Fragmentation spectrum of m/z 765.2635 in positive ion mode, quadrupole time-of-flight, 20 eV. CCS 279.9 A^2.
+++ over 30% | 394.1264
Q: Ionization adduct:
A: [2M+Na]+
Q: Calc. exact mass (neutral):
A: 371.1369
Q: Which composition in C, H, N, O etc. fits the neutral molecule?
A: C20H21NO6
